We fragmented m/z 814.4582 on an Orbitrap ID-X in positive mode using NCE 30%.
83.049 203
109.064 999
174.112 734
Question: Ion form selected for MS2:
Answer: [M+H]+
Question: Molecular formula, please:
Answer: C41H67NO15
Question: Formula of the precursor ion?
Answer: C41H68NO15+
Question: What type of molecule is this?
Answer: Organooxygen compounds / Carbohydrates and carbohydrate conjugates
Question: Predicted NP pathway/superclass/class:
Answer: Polyketides / Macrolides
Question: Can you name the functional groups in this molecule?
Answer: ester; lactone; aldehyde; alcohol; methoxy; tertiary amine
Question: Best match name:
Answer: Midecamycin
Question: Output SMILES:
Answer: OC1C(OC2C(CC=O)CC(C)C(O)C=CC=CCC(C)OC(=O)CC(OC(=O)CC)C2OC)OC(C)C(OC2CC(C)(O)C(OC(=O)CC)C(C)O2)C1N(C)C
